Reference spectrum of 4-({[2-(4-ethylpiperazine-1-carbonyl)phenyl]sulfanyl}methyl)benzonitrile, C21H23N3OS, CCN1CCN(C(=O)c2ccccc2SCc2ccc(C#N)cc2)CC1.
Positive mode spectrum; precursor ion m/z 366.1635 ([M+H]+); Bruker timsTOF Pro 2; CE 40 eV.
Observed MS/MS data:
89.039:3 116.050:100 219.068:10 252.048:6
CCS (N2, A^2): 183.8
